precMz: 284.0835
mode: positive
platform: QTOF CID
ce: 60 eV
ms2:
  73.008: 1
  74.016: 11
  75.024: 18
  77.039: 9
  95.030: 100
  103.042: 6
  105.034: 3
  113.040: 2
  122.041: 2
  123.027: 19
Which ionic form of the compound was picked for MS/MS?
[M+H]+
Computed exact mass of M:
283.0757
Exercise: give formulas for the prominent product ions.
95.030 C6H4F+, 77.039 C6H5+
Based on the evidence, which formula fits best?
C15H10FN3O2
Compute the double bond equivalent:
12
Structure, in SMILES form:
O=C(Nc1nonc1-c1ccccc1)c1cccc(F)c1
